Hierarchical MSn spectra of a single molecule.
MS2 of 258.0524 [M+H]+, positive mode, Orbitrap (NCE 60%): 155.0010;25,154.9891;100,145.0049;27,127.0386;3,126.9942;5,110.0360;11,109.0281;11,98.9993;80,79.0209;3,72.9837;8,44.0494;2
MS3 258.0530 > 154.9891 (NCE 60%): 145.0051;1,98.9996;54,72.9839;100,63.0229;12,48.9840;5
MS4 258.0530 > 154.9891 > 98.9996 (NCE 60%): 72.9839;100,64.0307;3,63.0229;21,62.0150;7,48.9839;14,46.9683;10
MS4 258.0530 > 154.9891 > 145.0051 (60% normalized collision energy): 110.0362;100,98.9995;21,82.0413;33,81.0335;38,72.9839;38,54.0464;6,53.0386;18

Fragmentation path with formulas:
C11H13ClNO4+ -(C4H9NO2)-> C7H4ClO2+ -(C2O2)-> C5H4Cl+
Question: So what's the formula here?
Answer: C11H12ClNO4
Question: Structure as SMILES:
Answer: CN(CCC(=O)O)C(=O)c1cc(O)ccc1Cl
